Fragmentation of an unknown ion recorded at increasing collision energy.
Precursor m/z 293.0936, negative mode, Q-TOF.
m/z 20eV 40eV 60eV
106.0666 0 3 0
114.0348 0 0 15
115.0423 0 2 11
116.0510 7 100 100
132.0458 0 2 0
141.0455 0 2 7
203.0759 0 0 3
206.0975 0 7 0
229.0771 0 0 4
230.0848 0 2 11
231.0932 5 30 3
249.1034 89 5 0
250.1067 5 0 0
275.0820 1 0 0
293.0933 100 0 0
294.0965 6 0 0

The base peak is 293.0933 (C17H13N2O3-) when the collision energy is low and 116.0510 (C8H6N-) when it is high.
Q: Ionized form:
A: [M-H]-
Q: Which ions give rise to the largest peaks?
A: 249.1034 C16H13N2O-; 231.0932 C16H11N2-; 116.0510 C8H6N-; 115.0423 C8H5N-; 114.0348 C8H4N-
Q: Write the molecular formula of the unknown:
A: C17H14N2O3
Q: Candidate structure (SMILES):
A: Cc1ccc(C(=O)O)cc1NC(=O)c1cccc2cc[nH]c12
Q: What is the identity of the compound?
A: 3-(1H-indole-7-amido)-4-methylbenzoic acid
